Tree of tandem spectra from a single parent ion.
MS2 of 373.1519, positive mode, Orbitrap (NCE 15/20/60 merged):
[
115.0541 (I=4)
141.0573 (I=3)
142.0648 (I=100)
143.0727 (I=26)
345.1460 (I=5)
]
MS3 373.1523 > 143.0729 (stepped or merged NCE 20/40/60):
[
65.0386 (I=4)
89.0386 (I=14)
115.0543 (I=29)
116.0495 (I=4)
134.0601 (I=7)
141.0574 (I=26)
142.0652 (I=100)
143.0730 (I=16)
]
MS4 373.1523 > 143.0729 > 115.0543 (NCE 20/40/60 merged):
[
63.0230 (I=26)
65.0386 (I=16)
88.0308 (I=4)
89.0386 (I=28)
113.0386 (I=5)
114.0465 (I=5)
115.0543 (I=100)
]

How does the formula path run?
C19H17N8O+ -(C9H8N7O)-> C10H9N+ -(CH2N)-> C9H7+
Question: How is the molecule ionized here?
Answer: [M+H]+
Question: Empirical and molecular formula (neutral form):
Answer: C19H16N8O
Question: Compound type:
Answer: Organoheterocyclic compounds > Quinolines and derivatives
Question: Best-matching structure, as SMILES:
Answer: OCCn1cc(-c2cnc3nnn(Cc4ccc5ncccc5c4)c3n2)cn1
